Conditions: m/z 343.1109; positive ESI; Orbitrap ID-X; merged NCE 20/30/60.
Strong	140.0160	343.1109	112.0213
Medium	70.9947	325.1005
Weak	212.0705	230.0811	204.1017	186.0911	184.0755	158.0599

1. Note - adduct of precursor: [M+H]+
2. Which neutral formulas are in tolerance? C18H18N2O3S (-0.6 ppm), C21H14F4 (+1.3 ppm), C20H19ClO3 (+4.0 ppm), C11H20F5O4P (+4.9 ppm); 44 CHNOPSFCl formulas within 5 ppm
3. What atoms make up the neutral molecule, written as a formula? C18H18N2O3S
4. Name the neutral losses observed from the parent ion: H2O (water) to 325.1005
5. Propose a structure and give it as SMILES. Cc1nc(C)c(C(=O)N2CCCC3(C2)OC(=O)c2ccccc23)s1
